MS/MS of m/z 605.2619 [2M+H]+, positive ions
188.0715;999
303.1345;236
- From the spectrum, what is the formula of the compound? C16H18N2O4
- Label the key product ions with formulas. 303.1345 C16H19N2O4+; 188.0715 C11H10NO2+
- Compound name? (2R)-1-[4-(2-oxopyrrolidin-1-yl)benzoyl]pyrrolidine-2-carboxylic acid
- Compound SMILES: O=C(O)C1CCCN1C(=O)c1ccc(N2CCCC2=O)cc1
- Instrument: Bruker timsTOF Pro 2
- Which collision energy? 40 eV
- CCS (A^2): 238.7
